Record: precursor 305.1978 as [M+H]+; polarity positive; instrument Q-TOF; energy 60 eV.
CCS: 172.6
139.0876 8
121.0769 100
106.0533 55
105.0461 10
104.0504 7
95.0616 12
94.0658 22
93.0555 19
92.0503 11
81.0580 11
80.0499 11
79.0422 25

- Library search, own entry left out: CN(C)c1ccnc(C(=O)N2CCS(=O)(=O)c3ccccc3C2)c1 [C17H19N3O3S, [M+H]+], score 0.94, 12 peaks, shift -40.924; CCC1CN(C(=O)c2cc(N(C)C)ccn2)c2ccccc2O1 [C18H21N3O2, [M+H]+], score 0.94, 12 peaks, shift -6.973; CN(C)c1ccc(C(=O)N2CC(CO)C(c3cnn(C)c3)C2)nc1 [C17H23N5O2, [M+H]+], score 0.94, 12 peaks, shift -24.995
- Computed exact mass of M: 304.1899
- Formula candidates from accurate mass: C9H24N10S (-0.3 ppm), C16H24N4O2 (+2.0 ppm), C14H29N2O3P (-3.5 ppm), C15H29ClN2O2 (-4.1 ppm), C15H28O6 (+6.4 ppm); 12 CHNOPSFCl formulas within 10 ppm
- what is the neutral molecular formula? C16H24N4O2
- What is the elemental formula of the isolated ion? C16H25N4O2+
- How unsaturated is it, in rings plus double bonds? 7
- Deduced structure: CN(C)c1ccnc(C(=O)N2CCCC(CCC(N)=O)C2)c1
